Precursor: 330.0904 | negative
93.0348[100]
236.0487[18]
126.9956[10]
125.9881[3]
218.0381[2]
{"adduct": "[M-H]-", "candidate_formulas": "C18H18ClNO3 (+0.5 ppm), C10H16F3N3O6 (-4.4 ppm), C14H22NO4PS (-9.2 ppm), C9H19FN3O7P (+9.7 ppm); 72 CHNOPSFCl formulas within 10 ppm", "formula": "C18H18ClNO3", "rdbe": "10", "smiles": "O=C(c1cc(Cl)ccc1O)N1CCC(Oc2ccccc2)CC1", "instrument": "Bruker timsTOF Pro 2", "collision_energy": "40 eV", "ccs": "182.4"}
